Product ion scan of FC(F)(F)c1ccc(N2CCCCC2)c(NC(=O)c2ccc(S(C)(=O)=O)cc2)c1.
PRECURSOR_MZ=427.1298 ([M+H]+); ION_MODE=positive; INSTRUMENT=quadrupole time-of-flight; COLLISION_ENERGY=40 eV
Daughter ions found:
121.029   18
183.012   100 [C8H7O3S+]
239.080   11 [C12H10F3N2+]
240.087   9
243.111   9 [C12H14F3N2+]
409.120   3 [C20H20F3N2O2S+]
427.131   6 [C20H22F3N2O3S+]
